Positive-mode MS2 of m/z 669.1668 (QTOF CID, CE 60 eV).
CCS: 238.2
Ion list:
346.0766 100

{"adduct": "[2M+Na]+", "formula": "C15H12F3N3O2"}
